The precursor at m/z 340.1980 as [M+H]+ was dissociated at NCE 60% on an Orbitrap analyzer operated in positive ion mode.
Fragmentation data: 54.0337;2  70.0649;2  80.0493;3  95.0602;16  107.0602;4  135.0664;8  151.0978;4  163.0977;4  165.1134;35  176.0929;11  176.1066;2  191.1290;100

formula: C16H21N9
smiles: Cc1nnc2ccc(N3CCN(c4cc(N(C)C)ncn4)CC3)nn12
